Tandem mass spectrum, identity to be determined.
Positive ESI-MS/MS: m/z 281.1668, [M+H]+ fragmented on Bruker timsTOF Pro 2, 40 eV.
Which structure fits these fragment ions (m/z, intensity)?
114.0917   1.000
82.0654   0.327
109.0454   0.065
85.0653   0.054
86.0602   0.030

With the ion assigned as [M+H]+, the free molecule has mass 281.1668 - 1.0073 = 280.1595.
Of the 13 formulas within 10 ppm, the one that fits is C15H21FN2O2 (+2.9 ppm, RDBE 6).
Assign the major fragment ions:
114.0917 C6H12NO+, loss of C9H10FNO
109.0454 C7H6F+, loss of C8H16N2O2; fluorobenzyl
86.0602 C4H8NO+, loss of C11H14FNO
85.0653 C5H9O+, loss of C10H13FN2O
82.0654 C5H8N+, loss of C10H14FNO2
Fragment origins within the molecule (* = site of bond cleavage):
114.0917 *C1(COC)CCCN1
109.0454 *Cc1ccccc1F
82.0654 *CC1(*)CCCN1
The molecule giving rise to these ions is COCC1(C(=O)N(C)Cc2ccccc2F)CCCN1 (C15H21FN2O2).
